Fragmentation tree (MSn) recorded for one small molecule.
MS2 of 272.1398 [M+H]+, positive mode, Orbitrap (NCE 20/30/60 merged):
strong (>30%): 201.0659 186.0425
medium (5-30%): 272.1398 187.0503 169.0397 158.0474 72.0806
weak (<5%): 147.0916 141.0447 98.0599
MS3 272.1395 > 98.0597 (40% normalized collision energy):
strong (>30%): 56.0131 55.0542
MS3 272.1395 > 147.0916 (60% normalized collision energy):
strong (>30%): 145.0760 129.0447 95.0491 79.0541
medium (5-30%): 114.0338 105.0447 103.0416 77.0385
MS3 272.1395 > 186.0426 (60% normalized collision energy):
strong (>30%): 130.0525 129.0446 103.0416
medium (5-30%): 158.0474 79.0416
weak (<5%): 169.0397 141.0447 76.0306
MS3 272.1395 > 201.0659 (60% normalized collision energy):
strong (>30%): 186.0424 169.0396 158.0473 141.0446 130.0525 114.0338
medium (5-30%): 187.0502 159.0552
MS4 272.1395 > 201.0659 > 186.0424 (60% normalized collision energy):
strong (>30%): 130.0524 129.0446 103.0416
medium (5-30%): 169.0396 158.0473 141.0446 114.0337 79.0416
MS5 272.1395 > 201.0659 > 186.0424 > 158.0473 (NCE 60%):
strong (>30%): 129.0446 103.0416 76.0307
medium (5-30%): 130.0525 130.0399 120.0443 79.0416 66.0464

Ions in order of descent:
C15H18N3O2+ -(C10H10N2O)-> C5H8NO+
C15H18N3O2+ -(C6H7NO2)-> C9H11N2+
C15H18N3O2+ -(C5H12N)-> C10H6N2O2+
C15H18N3O2+ -(C4H9N)-> C11H9N2O2+ -(CH3)-> C10H6N2O2+ -(CO)-> C9H6N2O+
Question: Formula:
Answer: C15H17N3O2
Question: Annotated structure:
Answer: COc1ccc2cc(NC(=O)N3CCCC3)ccc2n1
